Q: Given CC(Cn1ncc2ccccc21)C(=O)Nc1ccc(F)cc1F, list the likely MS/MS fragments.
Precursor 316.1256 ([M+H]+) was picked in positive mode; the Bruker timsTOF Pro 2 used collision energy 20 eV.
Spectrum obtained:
Mass,Relative intensity
69.034,0.02
131.061,0.12
187.087,1.00
198.073,0.06
316.127,0.04
